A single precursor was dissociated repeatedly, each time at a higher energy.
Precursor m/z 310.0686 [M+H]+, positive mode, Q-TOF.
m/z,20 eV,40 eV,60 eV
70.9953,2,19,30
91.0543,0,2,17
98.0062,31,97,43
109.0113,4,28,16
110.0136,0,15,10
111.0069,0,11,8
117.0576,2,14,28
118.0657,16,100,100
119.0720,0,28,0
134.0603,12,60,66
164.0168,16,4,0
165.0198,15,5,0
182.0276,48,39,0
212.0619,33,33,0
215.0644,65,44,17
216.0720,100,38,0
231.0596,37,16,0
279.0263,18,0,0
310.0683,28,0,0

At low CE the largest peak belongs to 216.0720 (C12H12N2S+); by high CE, 118.0657 (C8H8N+) is largest.
fragments	279.0263 C12H11N2O2S2+, 216.0720 C12H12N2S+, 215.0644 C12H11N2S+, 212.0619 C9H12N2O2S+, 182.0276 C8H8NO2S+, 164.0168 C8H6NOS+, 118.0657 C8H8N+, 117.0576 C8H7N+
formula	C13H15N3O2S2
smiles	CNS(=O)(=O)c1ccc2c(c1)CCN2Cc1cscn1
name	N-methyl-1-[(1,3-thiazol-4-yl)methyl]-2,3-dihydro-1H-indole-5-sulfonamide
